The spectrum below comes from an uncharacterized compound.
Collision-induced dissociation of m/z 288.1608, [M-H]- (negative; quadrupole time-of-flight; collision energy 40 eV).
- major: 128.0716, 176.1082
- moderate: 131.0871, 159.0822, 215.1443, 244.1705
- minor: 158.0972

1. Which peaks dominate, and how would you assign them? 244.1705 C16H22NO-; 215.1443 C15H19O-; 176.1082 C11H14NO-; 159.0822 C11H11O-; 131.0871 C10H11-; 128.0716 C6H10NO2-
2. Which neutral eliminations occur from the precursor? CO2 (carbon dioxide) to 244.1705
3. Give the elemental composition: C17H23NO3
4. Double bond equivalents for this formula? 7
5. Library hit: 1-[3-(3,5-dimethylphenyl)propanoyl]piperidine-3-carboxylic acid
6. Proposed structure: C1CCN(C(=O)CCc2cc(C)cc(C)c2)CC1C(=O)O
